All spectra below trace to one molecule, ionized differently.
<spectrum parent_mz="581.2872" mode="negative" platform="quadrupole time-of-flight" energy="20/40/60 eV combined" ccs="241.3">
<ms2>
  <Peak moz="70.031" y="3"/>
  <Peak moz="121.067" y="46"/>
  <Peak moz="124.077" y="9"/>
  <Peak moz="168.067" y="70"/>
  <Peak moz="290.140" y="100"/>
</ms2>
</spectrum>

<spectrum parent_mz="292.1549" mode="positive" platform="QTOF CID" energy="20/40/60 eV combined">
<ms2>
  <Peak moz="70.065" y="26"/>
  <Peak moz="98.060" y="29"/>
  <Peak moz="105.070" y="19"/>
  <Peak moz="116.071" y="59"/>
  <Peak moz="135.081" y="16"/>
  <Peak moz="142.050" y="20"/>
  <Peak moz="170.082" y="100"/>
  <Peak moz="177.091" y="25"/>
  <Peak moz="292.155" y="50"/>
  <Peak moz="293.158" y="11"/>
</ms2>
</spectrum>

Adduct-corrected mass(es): 291.1472 from 581.2872 as [2M-H]-, 291.1476 from 292.1549 as [M+H]+.
Top-ranked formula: C16H21NO4
Fragment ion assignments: from the [M+H]+ precursor, 177.091 C11H13O2+; 170.082 C8H12NO3+; 116.071 C5H10NO2+; 98.060 C5H8NO+; 70.065 C4H8N+
Which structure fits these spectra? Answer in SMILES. Cc1cccc(OCCC(=O)N2CCC(C(=O)O)C2)c1C
